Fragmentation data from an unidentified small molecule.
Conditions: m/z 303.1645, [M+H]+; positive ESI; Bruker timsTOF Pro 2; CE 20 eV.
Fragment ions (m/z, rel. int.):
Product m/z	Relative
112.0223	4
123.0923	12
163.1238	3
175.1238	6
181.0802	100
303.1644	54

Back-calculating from [M+H]+, 303.1645 - 1.0073 yields a neutral mass of 302.1572 Da.
Elemental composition C16H22N4S (+2.3 ppm, RDBE 8), picked from 20 formulas within 10 ppm.
Breaking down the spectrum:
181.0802 C9H13N2S+, loss of C7H10N2
175.1238 C11H15N2+, loss of C5H8N2S
123.0923 C7H11N2+, loss of C9H12N2S
112.0223 C5H6NS+, loss of C11H17N3
Record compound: 2-{1-[(2-methyl-1,3-thiazol-4-yl)methyl]pyrrolidin-2-yl}-4,5,6,7-tetrahydro-1H-1,3-benzodiazole [C16H22N4S] Cc1nc(CN2CCCC2c2nc3c([nH]2)CCCC3)cs1
